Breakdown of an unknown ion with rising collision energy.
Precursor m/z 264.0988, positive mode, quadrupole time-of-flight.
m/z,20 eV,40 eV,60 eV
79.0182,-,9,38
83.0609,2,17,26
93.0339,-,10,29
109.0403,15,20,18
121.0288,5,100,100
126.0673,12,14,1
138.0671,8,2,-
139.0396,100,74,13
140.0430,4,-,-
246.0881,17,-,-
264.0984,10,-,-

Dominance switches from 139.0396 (C7H7O3+) to 121.0288 (C7H5O2+) across the collision energy range.
ADDUCT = [M+H]+
FRAGMENTS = 246.0881 C12H12N3O3+; 139.0396 C7H7O3+; 126.0673 C5H8N3O+; 121.0288 C7H5O2+; 109.0403 C5H5N2O+; 93.0339 C6H5O+; 83.0609 C4H7N2+; 79.0182 C5H3O+
FORMULA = C12H13N3O4
SMILES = Cc1oc(CNC(=O)c2ccnn2C)cc1C(=O)O
